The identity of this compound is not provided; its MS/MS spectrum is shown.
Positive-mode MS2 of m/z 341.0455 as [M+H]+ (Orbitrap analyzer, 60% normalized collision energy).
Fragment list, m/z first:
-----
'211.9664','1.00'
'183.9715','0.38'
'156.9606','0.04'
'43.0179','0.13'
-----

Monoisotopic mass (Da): 340.0381
Precursor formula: C15H15Cl2N2O3+
Fragment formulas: 211.9664 C9H4Cl2NO+, 183.9715 C8H4Cl2N+, 43.0179 C2H3O+
Which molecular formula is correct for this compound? C15H14Cl2N2O3
Annotated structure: c1(Cl)cccc(Cl)c1-c1noc(C)c1C(=O)N1CCOCC1
